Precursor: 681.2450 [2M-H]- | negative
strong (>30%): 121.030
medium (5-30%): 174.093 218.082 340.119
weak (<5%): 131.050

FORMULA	C19H19NO5
FRAGMENTS	340.119 C19H18NO5-; 218.082 C12H12NO3-; 174.093 C11H12NO-; 121.030 C7H5O2-
SMILES	O=C(O)c1ccccc1CCC(=O)N1CCOc2cc(O)ccc2C1
INSTRUMENT	Bruker timsTOF Pro 2
COLLISION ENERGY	60 eV
CCS	242.9
